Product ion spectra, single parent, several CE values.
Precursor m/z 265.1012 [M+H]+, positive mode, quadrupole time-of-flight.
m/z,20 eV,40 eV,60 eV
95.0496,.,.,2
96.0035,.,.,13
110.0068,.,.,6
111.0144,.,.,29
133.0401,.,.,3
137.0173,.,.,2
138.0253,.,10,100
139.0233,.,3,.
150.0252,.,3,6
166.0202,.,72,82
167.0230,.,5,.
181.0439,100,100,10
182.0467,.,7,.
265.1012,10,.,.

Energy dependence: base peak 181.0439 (C8H9N2OS+) at low CE -> 138.0253 (C6H6N2S+) at high CE.
1. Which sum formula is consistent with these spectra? C13H16N2O2S
2. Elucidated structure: N(C(=O)CC(C)C)c1nc2ccc(OC)cc2s1
